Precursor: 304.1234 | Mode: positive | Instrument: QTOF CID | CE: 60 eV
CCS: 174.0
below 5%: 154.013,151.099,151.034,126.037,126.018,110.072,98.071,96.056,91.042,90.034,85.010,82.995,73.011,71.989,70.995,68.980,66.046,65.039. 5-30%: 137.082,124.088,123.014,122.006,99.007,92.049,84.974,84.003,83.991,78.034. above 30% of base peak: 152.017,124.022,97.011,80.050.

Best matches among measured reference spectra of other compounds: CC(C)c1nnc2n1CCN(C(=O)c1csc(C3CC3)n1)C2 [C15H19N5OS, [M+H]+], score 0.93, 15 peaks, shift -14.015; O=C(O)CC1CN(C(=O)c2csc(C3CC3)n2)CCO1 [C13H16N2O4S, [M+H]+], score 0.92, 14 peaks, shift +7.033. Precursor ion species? [M+H]+. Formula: C14H17N5OS. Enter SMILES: CCc1nnc2n1CCN(C(=O)c1csc(C3CC3)n1)C2.
